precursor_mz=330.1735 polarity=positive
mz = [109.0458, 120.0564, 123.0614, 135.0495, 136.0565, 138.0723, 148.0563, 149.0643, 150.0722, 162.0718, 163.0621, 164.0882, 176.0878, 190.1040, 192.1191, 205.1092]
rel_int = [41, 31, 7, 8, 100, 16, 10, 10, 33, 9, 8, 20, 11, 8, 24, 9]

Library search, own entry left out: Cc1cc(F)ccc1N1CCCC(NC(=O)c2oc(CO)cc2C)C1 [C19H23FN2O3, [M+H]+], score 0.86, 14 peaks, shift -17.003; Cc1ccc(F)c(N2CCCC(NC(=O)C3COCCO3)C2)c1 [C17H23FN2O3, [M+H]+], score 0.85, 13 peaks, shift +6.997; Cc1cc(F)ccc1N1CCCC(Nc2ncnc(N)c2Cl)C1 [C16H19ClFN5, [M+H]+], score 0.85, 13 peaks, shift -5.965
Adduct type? [M+H]+
Best-fit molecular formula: C17H20FN5O
For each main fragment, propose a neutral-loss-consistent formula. 150.0722 C9H9FN+, 136.0565 C8H7FN+, 109.0458 C7H6F+
Notable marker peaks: 109.0458 = fluorobenzyl
Top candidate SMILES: Cc1ccc(F)c(N2CCCC(Nc3ccc(C(N)=O)nn3)C2)c1
Compound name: 6-{[1-(2-fluoro-5-methylphenyl)piperidin-3-yl]amino}pyridazine-3-carboxamide
Which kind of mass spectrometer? Bruker timsTOF Pro 2
Which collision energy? 60 eV
CCS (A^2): 176.9
